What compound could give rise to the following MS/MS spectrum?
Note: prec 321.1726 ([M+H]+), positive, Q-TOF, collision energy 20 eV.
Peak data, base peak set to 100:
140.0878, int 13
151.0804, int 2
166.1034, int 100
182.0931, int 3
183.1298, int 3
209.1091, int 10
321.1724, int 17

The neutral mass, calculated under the [M+H]+ assumption, is 321.1726 - 1.0073 = 320.1653 Da.
Elemental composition C16H21FN4O2 (+1.5 ppm, RDBE 8), picked from 29 formulas within 10 ppm.
Fragment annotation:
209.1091 C11H14FN2O+, loss of C5H8N2O
183.1298 C10H16FN2+, loss of C6H6N2O2
182.0931 C8H12N3O2+, loss of C8H10FN
166.1034 C10H13FN+, loss of C6H9N3O2
140.0878 C8H11FN+, loss of C8H11N3O2
Top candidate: 1-{1-[2-(dimethylamino)-5-fluorophenyl]ethyl}-3-[(3-methyl-1,2-oxazol-5-yl)methyl]urea, C16H21FN4O2, SMILES Cc1cc(CNC(=O)NC(C)c2cc(F)ccc2N(C)C)on1
